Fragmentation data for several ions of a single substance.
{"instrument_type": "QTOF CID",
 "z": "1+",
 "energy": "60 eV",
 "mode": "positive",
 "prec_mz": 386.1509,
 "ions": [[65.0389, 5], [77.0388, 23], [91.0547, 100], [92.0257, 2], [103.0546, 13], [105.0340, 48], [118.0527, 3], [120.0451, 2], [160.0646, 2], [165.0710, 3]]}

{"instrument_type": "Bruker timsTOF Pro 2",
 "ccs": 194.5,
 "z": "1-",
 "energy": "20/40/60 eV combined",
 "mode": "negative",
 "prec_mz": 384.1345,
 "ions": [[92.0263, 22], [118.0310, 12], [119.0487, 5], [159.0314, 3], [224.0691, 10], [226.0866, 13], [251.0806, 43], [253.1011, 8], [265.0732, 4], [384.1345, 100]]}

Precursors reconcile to 385.1436 from 386.1509 as [M+H]+; 385.1418 from 384.1345 as [M-H]-.
{"formula": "C23H19N3O3", "fragments": "from the [M-H]- precursor, 251.0806 C15H11N2O2-; 226.0866 C14H12NO2-; 224.0691 C14H10NO2-; 119.0487 C8H7O-; 118.0310 C7H4NO-", "smiles": "c1ccccc1-c1nnc(COc2cccc(C(=O)NCc3ccccc3)c2)o1"}
